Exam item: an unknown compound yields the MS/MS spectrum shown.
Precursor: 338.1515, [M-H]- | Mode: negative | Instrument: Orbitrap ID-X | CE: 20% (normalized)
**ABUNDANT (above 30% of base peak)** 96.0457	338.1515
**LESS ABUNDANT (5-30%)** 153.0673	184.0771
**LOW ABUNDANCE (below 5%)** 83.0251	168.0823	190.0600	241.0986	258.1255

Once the [M-H]- adduct is accounted for, M = 338.1515 + 1.0073 = 339.1588 Da.
A 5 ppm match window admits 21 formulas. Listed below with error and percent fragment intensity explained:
C11H23ClFN7O2 +0.6 ppm, 96%
C10H23FN7O3P +1.1 ppm, 96%
C19H21N3O3 +1.4 ppm, 96%
C9H19F2N9O3 +2.6 ppm, 96%
C13H22N7O2P +4.5 ppm, 96%
Fragment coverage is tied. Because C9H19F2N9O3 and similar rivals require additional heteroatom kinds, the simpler C19H21N3O3 is chosen (+1.4 ppm; RDBE 11).
Peak-by-peak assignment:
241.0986 C14H13N2O2-, loss of C5H7NO
184.0771 C12H10NO-, loss of C7H10N2O2
168.0823 C12H10N-, loss of C7H10N2O3
153.0673 C7H9N2O2-, loss of C12H11NO
96.0457 C5H6NO-, loss of C14H14N2O2
Portions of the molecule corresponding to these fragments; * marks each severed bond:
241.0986 *C(=O)CNC(=O)CCCc1c[nH]c2ccccc12
184.0771 *C(=O)CCCc1c[nH]c2ccccc12
153.0673 *NCC(=O)NCc1ccco1
96.0457 *NCc1ccco1
Our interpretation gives N-({[(furan-2-yl)methyl]carbamoyl}methyl)-4-(1H-indol-3-yl)butanamide (C19H21N3O3): O=C(CCCc1c[nH]c2ccccc12)NCC(=O)NCc1ccco1
